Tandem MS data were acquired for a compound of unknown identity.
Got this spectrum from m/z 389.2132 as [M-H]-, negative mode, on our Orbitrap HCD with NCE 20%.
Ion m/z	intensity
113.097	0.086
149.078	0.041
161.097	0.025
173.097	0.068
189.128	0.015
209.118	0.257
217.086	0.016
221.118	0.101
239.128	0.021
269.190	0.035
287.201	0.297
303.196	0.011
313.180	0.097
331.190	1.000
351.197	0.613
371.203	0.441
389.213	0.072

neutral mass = 390.2218
precursor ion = C20H31F2O5-
fragments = 371.203 C20H29F2O4-; 351.197 C20H28FO4-; 331.190 C20H27O4-; 313.180 C20H25O3-; 221.118 C13H17O3-; 209.118 C12H17O3-; 173.097 C12H13O-; 113.097 C7H13O-
neutral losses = H2O (water) to 371.203
formula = C20H32F2O5
rdbe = 4
class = Eicosanoids
groups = carboxylic acid; ketone; alcohol
smiles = C(CCCCCC(=O)O)C1C(=O)CC(O)C1CCC(=O)C(F)(F)CCCC
name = Prostan-1-oic acid, 16,16-difluoro-11-hydroxy-9,15-dioxo-, (11alpha)-
